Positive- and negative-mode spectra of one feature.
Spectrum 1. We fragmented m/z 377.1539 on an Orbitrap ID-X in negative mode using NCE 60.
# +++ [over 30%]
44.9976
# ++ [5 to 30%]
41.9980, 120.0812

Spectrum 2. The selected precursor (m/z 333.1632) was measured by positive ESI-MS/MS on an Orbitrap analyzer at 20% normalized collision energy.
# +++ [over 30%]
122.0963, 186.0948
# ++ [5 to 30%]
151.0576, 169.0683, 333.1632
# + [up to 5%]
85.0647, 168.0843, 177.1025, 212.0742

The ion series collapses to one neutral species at 332.1557 from 377.1539 as [M+HCOO]-; 332.1559 from 333.1632 as [M+H]+.
1. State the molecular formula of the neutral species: C18H24N2O2S
2. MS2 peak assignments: from the [M+HCOO]- precursor, 41.9980 CNO-
3. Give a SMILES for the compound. Cc1ccc(NC(=O)NCCC(CCO)c2cccs2)cc1C
